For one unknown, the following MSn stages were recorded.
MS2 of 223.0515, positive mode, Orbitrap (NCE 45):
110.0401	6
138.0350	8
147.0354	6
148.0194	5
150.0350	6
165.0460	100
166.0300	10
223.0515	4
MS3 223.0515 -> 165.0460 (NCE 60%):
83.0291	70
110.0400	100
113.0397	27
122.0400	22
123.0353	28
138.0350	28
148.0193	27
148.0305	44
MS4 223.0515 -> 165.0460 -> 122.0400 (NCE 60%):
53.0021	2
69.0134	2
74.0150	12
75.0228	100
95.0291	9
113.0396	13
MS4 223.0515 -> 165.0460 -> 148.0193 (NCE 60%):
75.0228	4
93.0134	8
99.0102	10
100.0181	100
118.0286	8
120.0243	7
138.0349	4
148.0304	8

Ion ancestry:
C10H8FN2O3+ -(C2H2O2)-> C8H6FN2O+ -(CHNO)-> C7H5FN+
C10H8FN2O3+ -(C2H2O2)-> C8H6FN2O+ -(H3N)-> C8H3FNO+
adduct	[M+H]+
formula	C10H7FN2O3
smiles	O=C(O)Cn1cnc2ccc(F)cc2c1=O
